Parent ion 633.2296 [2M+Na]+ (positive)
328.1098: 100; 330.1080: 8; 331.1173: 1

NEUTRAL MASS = 305.1198
FORMULA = C15H19N3O2S
INSTRUMENT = Bruker timsTOF Pro 2
COLLISION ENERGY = 60 eV
CCS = 242.9
